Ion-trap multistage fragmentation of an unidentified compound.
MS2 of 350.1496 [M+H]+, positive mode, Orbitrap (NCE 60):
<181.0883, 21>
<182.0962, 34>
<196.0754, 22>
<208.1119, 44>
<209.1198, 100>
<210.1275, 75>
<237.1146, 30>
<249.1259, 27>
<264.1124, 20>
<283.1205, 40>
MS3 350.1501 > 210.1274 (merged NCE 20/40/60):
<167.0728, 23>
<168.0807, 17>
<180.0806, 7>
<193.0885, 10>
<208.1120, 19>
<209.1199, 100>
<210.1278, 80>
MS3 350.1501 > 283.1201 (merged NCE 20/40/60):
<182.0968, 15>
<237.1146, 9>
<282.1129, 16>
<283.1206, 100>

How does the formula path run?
C20H20N3O3+ -(C5H4N2O3)-> C15H16N+
C20H20N3O3+ -(C3H3N2)-> C17H17NO3+
formula	C20H19N3O3
smiles	c1ccn(Cc2cccc(-c3cncc(C4OCCC4C(=O)O)c3)c2)n1
